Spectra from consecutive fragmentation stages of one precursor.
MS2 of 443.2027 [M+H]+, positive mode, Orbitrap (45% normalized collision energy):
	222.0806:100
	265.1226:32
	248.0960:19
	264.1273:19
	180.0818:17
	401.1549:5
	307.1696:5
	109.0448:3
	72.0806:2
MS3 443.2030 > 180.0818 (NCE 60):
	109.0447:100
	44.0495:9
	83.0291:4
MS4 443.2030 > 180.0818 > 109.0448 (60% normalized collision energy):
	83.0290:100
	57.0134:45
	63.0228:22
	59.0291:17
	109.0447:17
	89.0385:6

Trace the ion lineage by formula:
C22H28FN6OS+ -(C12H17N5S)-> C10H11FNO+ -(C3H5NO)-> C7H6F+
Based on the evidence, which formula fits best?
C22H27FN6OS
Structure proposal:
c1(CC(=O)NCCn2ncc3c(N4CCCC4)nc(SC(C)C)nc32)ccc(F)cc1
